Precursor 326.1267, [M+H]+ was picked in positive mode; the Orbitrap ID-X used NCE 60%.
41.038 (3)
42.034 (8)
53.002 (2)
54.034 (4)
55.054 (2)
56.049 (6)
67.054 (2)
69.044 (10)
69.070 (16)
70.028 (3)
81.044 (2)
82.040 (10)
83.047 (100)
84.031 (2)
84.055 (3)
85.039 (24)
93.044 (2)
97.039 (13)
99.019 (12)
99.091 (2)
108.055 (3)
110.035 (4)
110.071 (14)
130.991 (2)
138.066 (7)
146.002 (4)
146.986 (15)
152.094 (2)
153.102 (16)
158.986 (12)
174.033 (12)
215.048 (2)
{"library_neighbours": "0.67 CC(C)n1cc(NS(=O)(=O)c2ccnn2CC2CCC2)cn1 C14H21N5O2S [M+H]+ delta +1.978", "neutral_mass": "325.1209", "formula": "C13H19N5O3S", "fragments": "174.033 C5H8N3O2S+, 158.986 C4H3N2O3S+, 153.102 C8H13N2O+, 146.986 C3H3N2O3S+, 110.071 C5H8N3+, 97.039 C4H5N2O+, 83.047 C3H5N3+, 69.070 C5H9+", "groups": "sulfonamide; pyrazole", "name": "N-(1-ethyl-1H-pyrazol-5-yl)-6,6-dimethyl-5H,6H,7H-pyrazolo[3,2-b][1,3]oxazine-3-sulfonamide", "smiles": "S(=O)(=O)(Nc1ccnn1CC)c1cnn2c1OCC(C)(C)C2"}
